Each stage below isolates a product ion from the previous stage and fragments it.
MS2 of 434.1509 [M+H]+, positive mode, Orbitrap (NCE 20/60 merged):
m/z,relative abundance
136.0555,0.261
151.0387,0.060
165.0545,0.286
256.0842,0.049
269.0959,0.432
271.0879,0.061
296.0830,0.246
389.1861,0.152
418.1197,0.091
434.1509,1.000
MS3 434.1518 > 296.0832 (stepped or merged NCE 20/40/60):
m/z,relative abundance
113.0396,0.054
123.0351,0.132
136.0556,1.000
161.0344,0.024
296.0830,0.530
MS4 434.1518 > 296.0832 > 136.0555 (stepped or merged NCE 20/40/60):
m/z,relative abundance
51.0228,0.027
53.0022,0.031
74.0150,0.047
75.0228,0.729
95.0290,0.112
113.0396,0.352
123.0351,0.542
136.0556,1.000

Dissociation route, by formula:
C24H21FN3O4+ -(C8H10O2)-> C16H11FN3O2+
What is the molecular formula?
C24H20FN3O4
Tentative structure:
c1cc(-n2c(C)nc3ccc(NC(=O)c4ccc(OC)cc4OC)cc3c2=O)ccc1F
